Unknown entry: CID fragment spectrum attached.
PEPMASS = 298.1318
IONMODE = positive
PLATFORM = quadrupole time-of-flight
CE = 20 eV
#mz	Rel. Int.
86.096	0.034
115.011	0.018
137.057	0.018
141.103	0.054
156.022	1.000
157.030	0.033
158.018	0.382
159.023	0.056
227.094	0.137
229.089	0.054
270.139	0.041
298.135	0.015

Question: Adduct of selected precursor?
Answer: [M+H]+
Question: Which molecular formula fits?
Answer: C14H20ClN3O2
Question: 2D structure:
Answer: COc1ncc(CN2CCCNC(=O)C2CC)cc1Cl
Question: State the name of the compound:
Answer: (3S)-4-[(5-chloro-6-methoxypyridin-3-yl)methyl]-3-ethyl-1,4-diazepan-2-one
